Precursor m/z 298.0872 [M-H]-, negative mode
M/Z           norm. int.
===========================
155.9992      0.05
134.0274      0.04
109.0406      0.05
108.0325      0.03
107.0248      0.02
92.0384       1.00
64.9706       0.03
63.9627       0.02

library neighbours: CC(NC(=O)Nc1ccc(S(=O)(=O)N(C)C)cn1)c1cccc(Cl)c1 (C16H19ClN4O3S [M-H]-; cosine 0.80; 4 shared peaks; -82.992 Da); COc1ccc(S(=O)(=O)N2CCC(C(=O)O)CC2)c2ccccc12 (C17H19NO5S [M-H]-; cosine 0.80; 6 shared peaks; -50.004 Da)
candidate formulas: C12H23ClFNS2 (+0.1 ppm), C12H17N3O4S (+1.7 ppm), C15H16F3NS (-3.6 ppm); 44 CHNOPSFCl formulas within 10 ppm
formula: C12H17N3O4S
fragments: 155.9992 C5H4N2O2S-, 134.0274 C4H8NO2S-, 92.0384 C5H4N2-
groups: carboxylic acid; sulfonamide; pyridine; pyrrolidine
smiles: O=C(O)CCNc1cc(S(=O)(=O)N2CCCC2)ccn1
instrument: Bruker timsTOF Pro 2
collision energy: 60 eV
ccs: 164.2
